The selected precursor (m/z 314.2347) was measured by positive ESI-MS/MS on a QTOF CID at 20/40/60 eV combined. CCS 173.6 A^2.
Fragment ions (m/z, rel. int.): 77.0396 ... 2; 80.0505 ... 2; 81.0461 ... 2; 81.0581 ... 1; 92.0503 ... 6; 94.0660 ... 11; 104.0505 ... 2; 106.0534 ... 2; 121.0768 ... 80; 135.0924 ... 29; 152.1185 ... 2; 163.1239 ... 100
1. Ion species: [M+H]+
2. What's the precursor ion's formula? C18H28N5+
3. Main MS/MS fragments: 163.1239 C10H15N2+, 135.0924 C8H11N2+, 121.0768 C7H9N2+
4. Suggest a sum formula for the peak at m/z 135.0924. C8H11N2+
5. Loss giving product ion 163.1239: C8H13N3
6. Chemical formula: C18H27N5
7. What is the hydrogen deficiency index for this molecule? 8
8. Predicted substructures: secondary amine, pyridine, pyrazole
9. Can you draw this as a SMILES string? CC(C)n1ncc2c1C(NCc1cccnc1N(C)C)CCC2
